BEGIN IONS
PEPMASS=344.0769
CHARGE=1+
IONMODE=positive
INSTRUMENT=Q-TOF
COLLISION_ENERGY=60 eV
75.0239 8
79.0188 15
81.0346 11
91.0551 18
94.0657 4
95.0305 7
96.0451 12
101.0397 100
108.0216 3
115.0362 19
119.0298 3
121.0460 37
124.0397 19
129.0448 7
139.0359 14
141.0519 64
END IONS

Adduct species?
[M+H]+
Molecular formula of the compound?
C15H15F2NO4S
What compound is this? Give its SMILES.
CC(NC(=O)c1ccc(CS(C)(=O)=O)o1)c1ccc(F)c(F)c1
